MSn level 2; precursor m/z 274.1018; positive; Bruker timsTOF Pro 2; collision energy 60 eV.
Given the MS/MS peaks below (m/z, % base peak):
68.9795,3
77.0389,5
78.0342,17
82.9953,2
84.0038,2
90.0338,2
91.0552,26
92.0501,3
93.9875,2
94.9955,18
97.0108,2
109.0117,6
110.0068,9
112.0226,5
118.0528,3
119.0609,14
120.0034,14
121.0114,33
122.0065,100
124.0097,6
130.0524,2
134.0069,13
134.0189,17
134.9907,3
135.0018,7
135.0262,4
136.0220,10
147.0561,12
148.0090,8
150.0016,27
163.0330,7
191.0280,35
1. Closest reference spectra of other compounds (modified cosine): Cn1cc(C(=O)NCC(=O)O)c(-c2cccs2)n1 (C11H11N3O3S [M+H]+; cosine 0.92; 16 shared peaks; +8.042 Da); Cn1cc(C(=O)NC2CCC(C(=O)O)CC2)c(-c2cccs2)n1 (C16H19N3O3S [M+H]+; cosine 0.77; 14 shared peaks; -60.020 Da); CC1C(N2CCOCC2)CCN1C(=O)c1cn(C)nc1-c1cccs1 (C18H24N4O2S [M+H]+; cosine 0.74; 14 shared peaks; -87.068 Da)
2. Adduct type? [M+H]+
3. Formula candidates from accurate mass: C9H10F3N7 (-1.7 ppm), C6H17ClFN7S (+2.4 ppm), C14H15N3OS (+3.4 ppm), C8H18Cl2FN5 (+8.0 ppm), C8H15ClF3N5 (-8.4 ppm); 28 CHNOPSFCl formulas within 10 ppm
4. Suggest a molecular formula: C14H15N3OS
5. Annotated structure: Cn1cc(C(=O)N2CC3(CC3)C2)c(-c2cccs2)n1
